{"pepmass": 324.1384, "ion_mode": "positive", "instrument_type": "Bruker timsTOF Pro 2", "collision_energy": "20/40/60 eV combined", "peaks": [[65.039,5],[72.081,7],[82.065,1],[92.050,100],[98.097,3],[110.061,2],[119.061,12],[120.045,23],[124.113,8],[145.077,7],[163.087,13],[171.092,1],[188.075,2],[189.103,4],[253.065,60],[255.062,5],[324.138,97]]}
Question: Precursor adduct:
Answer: [M+H]+
Question: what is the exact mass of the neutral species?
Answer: 323.1304
Question: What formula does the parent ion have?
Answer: C15H22N3O3S+
Question: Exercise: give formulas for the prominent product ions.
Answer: 253.065 C11H13N2O3S+, 120.045 C7H6NO+, 92.050 C6H6N+
Question: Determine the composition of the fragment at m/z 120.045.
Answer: C7H6NO+
Question: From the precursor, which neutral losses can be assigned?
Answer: C4H9N (pyrrolidine) to 253.065
Question: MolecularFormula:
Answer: C15H21N3O3S
Question: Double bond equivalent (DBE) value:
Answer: 7
Question: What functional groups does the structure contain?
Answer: amide, sulfone, tertiary amine, pyridine, pyrrolidine
Question: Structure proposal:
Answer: Cc1cccc(C(=O)NC2CS(=O)(=O)CC2N2CCCC2)n1
Question: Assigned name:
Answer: N-[1,1-dioxo-4-(pyrrolidin-1-yl)-1lambda6-thiolan-3-yl]-6-methylpyridine-2-carboxamide
